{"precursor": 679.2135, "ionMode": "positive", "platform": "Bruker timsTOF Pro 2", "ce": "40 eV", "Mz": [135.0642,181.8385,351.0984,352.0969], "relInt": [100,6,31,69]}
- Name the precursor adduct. [2M+Na]+
- Monoisotopic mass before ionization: 328.1106
- What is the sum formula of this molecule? C15H16N6OS
- Translate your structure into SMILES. Cn1ncnc1CNC(=O)Nc1ncc(-c2ccccc2C)s1
